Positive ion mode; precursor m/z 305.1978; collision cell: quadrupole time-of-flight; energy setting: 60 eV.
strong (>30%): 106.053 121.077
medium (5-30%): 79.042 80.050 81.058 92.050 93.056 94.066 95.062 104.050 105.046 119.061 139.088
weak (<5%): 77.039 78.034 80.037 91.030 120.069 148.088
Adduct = [M+H]+
Formula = C16H24N4O2
Smiles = CN(C)c1ccnc(C(=O)N2CCCC(CCC(N)=O)C2)c1
